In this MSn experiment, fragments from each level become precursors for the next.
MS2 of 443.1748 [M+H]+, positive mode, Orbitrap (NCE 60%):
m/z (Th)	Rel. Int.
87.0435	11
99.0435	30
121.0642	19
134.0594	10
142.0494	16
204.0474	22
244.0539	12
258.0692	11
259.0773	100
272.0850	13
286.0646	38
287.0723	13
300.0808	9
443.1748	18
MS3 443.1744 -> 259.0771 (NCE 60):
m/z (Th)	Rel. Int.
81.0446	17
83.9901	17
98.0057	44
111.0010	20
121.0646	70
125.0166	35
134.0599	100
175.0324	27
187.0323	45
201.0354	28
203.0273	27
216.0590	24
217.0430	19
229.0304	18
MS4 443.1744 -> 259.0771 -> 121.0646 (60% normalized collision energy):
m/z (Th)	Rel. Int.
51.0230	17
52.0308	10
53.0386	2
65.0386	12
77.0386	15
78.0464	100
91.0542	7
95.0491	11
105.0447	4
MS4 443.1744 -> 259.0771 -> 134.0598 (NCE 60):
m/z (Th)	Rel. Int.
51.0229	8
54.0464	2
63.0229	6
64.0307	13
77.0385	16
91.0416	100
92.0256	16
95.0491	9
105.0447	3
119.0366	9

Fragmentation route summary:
C22H27N4O4S+ -(C9H14NO3)-> C13H13N3OS+ -(C5H5N2S)-> C8H8NO+
What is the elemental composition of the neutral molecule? C22H26N4O4S. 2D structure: COc1ccc(-n2c(N(C)C)nc3cc(C(=O)N4CCC5(CC4)OCCO5)sc32)cc1.
